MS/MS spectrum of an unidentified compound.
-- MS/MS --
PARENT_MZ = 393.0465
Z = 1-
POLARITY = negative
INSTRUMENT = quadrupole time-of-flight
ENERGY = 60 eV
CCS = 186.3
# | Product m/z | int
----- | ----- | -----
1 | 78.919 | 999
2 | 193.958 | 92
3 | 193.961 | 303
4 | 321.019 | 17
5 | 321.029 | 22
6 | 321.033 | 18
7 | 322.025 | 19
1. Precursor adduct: [M-H]-
2. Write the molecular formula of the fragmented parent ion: C17H18BrN2O4-
3. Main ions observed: 193.961 C8H5BrN-; 78.919 Br-
4. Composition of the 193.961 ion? C8H5BrN-
5. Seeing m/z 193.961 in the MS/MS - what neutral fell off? C9H13NO4
6. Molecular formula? C17H19BrN2O4
7. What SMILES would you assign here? O=C(O)CCN(C(=O)c1cc2cc(Br)ccc2[nH]1)C1CCOCC1
8. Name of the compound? 3-[1-(5-bromo-1H-indol-2-yl)-N-(oxan-4-yl)formamido]propanoic acid
